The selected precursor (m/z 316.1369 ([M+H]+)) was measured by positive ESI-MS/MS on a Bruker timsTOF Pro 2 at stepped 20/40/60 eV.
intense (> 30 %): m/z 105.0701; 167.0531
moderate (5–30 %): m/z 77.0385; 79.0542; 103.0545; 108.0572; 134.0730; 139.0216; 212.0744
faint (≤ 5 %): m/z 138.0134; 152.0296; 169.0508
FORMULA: C18H21NO2S
NAME: 2-[(4-methoxyphenyl)sulfanyl]-N-(1-phenylethyl)propanamide
SMILES: N(C(=O)C(C)Sc1ccc(OC)cc1)C(C)c1ccccc1
